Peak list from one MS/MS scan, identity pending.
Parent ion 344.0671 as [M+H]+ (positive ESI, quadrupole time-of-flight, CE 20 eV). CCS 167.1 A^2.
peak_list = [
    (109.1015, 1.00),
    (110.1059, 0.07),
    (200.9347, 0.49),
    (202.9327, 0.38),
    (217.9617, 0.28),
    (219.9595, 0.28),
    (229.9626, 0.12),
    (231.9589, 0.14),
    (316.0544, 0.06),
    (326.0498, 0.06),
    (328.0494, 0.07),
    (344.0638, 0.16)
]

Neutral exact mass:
343.0583
Neutral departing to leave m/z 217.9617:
C8H14O
Identify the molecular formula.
C15H19BrFNO2
Number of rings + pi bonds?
6
Identified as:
2-bromo-5-fluoro-N-[2-(2-methyloxan-4-yl)ethyl]benzamide
What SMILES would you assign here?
CC1CC(CCNC(=O)c2cc(F)ccc2Br)CCO1
